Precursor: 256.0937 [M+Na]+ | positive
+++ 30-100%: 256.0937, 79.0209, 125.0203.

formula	C13H15NO3
class	Organoheterocyclic compounds > Tetrahydroisoquinolines
smiles	CC(=O)N1CCc2ccccc2C1CC(=O)O
instrument	Orbitrap ID-X
collision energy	stepped or merged NCE 20/30/60
